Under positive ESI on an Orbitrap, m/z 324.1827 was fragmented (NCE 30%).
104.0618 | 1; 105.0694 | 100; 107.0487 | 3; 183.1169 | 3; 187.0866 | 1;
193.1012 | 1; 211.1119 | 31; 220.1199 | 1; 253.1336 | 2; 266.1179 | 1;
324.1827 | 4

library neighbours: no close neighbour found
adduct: [M+H]+
neutral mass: 323.1746
formula: C18H21N5O
groups: benzene ring
name: N-(1-ethyl-1H-tetraazol-5-yl)-N-{3-[(4-methylbenzyl)oxy]benzyl}amine
smiles: CCn1nnnc1NCc1cccc(OCc2ccc(C)cc2)c1
